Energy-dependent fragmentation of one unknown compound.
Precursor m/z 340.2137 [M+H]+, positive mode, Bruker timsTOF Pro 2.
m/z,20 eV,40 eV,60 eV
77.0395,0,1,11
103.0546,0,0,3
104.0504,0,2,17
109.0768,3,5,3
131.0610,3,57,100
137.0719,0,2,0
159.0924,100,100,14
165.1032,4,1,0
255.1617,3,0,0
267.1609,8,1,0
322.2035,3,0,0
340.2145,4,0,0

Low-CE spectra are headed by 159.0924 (C10H11N2+); high-CE spectra are headed by 131.0610 (C8H7N2+).
{"formula": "C19H25N5O", "smiles": "CCn1nc(CNC2CCOC2c2cn(C)nc2C)c2ccccc21"}
